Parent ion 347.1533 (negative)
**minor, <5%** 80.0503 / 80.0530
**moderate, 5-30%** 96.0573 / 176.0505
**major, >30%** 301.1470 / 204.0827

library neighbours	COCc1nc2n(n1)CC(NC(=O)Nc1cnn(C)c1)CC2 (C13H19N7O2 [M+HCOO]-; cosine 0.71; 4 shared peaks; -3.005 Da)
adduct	[M+HCOO]-
formula	C16H19FN4O
fragments	301.1470 C16H18FN4O-, 204.0827 C12H11FNO-, 96.0573 C4H6N3-, 80.0503 C5H6N-
neutral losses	CH2O2 (formic acid from the adduct) to 301.1470
smiles	Cn1cc(NC(=O)NC(c2ccc(F)cc2)C2CCC2)cn1
instrument	Bruker timsTOF Pro 2
collision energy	20 eV
ccs	187.1
